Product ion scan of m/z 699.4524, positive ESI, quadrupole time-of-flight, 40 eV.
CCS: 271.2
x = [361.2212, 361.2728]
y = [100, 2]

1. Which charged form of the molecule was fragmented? [2M+Na]+
2. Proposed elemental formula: C17H30N4O3
3. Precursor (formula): C34H60N8NaO6+
4. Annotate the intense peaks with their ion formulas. 361.2212 C17H30N4NaO3+
